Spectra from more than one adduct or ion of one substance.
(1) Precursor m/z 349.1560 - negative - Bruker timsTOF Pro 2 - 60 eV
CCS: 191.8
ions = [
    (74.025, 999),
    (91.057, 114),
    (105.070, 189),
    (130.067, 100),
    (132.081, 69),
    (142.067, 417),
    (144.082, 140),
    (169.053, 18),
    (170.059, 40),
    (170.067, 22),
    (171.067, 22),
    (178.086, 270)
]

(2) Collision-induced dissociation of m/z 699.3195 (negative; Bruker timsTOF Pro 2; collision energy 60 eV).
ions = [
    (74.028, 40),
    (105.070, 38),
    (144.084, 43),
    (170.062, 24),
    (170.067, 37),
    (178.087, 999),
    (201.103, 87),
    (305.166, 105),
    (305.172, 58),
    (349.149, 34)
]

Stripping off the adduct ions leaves 350.1633 from 349.1560 as [M-H]-, 350.1634 from 699.3195 as [2M-H]-.
1. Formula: C21H22N2O3
2. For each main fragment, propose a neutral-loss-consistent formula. from the [M-H]- precursor, 178.086 C10H12NO2-, 144.082 C10H10N-, 142.067 C10H8N-, 105.070 C8H9-, 74.025 C2H4NO2-
3. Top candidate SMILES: Cc1ccccc1CN(CC(=O)O)C(=O)Cc1c[nH]c2cccc(C)c12
